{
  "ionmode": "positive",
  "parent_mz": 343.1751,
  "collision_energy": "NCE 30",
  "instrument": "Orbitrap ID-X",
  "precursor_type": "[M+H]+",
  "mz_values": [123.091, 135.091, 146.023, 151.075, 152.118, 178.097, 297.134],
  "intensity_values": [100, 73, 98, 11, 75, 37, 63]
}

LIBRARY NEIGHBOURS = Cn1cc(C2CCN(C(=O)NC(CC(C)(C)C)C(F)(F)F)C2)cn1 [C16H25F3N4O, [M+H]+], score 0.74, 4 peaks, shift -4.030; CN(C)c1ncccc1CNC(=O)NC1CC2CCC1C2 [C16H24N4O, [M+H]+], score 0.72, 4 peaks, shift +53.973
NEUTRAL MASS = 342.1692
FORMULA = C18H22N4O3
PRECURSOR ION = C18H23N4O3+
SMILES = CCOC(=O)c1ccc(NC(=O)N2CCC(c3cnn(C)c3)C2)cc1
